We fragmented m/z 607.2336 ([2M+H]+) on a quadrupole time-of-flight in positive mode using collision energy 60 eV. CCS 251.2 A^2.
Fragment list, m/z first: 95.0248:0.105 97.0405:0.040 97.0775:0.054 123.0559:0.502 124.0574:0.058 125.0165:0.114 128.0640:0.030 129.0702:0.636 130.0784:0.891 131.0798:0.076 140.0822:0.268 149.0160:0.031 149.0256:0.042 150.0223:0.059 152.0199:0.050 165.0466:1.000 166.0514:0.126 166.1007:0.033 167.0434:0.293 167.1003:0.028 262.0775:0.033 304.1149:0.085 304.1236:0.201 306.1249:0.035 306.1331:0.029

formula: C16H18ClN3O
diagnostic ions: 125.0165 = chlorobenzyl
smiles: CCn1cc(C(=O)NC2CC(c3ccccc3Cl)C2)cn1
